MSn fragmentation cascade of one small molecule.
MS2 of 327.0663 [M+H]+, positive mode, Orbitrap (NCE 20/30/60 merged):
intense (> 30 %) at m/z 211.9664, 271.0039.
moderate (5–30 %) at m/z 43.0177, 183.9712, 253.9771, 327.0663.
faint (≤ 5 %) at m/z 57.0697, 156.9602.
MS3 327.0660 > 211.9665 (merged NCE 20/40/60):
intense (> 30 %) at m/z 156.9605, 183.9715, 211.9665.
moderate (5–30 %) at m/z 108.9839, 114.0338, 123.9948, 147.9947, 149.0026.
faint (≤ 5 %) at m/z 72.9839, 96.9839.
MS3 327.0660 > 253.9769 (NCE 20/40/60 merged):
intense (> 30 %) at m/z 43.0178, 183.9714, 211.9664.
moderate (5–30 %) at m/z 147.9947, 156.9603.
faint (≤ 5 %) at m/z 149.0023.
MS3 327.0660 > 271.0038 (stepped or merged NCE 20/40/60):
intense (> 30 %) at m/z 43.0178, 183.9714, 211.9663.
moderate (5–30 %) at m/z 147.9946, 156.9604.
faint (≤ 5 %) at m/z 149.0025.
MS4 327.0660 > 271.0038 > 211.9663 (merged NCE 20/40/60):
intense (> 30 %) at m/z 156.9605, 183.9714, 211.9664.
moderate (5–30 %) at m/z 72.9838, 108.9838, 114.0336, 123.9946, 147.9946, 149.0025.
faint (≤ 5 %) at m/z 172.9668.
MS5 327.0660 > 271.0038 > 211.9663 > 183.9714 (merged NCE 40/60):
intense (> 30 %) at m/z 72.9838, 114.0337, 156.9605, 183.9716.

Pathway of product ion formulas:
C15H17Cl2N2O2+ -(C6H13NO)-> C9H4Cl2NO+
C15H17Cl2N2O2+ -(C4H11N)-> C11H6Cl2NO2+
C15H17Cl2N2O2+ -(C4H8)-> C11H9Cl2N2O2+ -(C2H5NO)-> C9H4Cl2NO+ -(CO)-> C8H4Cl2N+
{"formula": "C15H16Cl2N2O2", "smiles": "Cc1onc(-c2c(Cl)cccc2Cl)c1C(=O)NC(C)(C)C"}
